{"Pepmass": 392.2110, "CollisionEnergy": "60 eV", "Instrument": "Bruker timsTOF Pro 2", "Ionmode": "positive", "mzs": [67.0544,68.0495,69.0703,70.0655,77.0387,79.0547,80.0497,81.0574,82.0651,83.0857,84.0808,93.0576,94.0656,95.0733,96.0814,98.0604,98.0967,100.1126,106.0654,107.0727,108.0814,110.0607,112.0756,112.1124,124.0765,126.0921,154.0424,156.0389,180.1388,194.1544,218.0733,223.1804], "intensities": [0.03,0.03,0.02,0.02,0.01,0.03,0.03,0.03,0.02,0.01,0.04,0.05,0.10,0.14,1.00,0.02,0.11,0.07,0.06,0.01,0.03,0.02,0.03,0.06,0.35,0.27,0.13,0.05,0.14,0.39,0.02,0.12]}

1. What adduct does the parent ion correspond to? [M+H]+
2. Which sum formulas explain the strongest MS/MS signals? 223.1804 C13H23N2O+; 194.1544 C12H20NO+; 180.1388 C11H18NO+; 154.0424 C8H9ClN+; 126.0921 C7H12NO+; 124.0765 C7H10NO+; 96.0814 C6H10N+; 95.0733 C6H9N+
3. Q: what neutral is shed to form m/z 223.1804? C8H8ClNO
4. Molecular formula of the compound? C21H30ClN3O2
5. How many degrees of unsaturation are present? 8
6. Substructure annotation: amide; tertiary amine; benzene ring; piperidine; aryl chloride
7. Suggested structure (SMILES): Cc1ccc(NC(=O)CN2CCC(C(=O)N3CCCCCC3)CC2)cc1Cl
